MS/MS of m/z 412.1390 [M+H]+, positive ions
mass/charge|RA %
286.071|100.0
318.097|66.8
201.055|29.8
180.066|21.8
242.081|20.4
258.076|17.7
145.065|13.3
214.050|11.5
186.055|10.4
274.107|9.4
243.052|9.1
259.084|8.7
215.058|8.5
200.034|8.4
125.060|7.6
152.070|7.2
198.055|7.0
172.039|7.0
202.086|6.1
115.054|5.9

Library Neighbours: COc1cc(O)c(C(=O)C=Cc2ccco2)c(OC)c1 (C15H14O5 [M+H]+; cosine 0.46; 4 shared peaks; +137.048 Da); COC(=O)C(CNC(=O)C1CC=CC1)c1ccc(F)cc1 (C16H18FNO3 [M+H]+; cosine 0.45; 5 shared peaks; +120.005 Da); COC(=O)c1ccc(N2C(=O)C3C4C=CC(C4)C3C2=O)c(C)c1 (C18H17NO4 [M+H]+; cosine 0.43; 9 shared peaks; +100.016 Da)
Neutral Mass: 411.1318
Formula: C22H21NO7
Groups: ester, amide, methoxy, benzene ring, furan
Smiles: COC(=O)c1cc(OC)c(OC)cc1NC(=O)c1ccoc1COc1ccccc1
Instrument: Orbitrap ID-X, MSn scans merged into one pseudo-MS2
Collision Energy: stepped or merged NCE 15/20/40/60
